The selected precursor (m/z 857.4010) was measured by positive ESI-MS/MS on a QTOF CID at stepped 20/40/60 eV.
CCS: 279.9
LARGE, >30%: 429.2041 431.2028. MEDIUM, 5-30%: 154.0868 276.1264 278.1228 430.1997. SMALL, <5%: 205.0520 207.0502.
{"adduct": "[2M+H]+", "formula": "C23H29ClN4O2", "smiles": "CC1(C)Cc2c(cnn2-c2ccccc2Cl)CN(C(=O)CCC2(C)CCC(=O)N2)C1"}
